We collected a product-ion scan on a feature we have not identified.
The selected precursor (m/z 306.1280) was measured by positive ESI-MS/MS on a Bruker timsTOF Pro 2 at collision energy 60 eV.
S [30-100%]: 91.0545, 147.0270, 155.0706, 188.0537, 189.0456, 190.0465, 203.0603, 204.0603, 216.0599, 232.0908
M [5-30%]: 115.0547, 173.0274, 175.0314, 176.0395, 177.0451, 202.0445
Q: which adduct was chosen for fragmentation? [M+H]+
Neutral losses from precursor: C3H6O2 (C3H6O2 (methyl acetate or propionic acid)) to 232.0908
Empirical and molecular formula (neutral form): C15H19N3O2S
Tentative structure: COC(=O)CCNc1ncnc2sc3c(c12)CCCCC3
